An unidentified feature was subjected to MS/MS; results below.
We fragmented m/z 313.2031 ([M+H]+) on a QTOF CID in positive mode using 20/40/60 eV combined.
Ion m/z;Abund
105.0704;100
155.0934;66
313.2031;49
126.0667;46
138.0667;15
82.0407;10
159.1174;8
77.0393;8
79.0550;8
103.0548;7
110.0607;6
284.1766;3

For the [M+H]+ case the neutral comes to 313.2031 - 1.0073 = 312.1958 Da.
Searched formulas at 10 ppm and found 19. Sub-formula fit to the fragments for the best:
C15H25FN4O2 -1.1 ppm, 89%
C18H24N4O +2.6 ppm, 90%
C16H29N2O2P -2.7 ppm, 50%
C11H21FN10 +7.5 ppm, 41%
C15H28N4OS -8.2 ppm, 89%
Fragment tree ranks C18H24N4O first (+2.6 ppm, RDBE 9).
Product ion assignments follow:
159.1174 C12H15+, loss of C6H10N4O
155.0934 C6H11N4O+, loss of C12H14
138.0667 C6H8N3O+, loss of C12H17N
126.0667 C5H8N3O+, loss of C13H17N
105.0704 C8H9+, loss of C10H16N4O
82.0407 C3H4N3+, loss of C15H21NO
77.0393 C6H5+, loss of C12H20N4O; phenyl
ID: Cc1ccccc1CC(NCc1nnc2n1CCOC2)C1CC1  FORMULA: C18H24N4O
The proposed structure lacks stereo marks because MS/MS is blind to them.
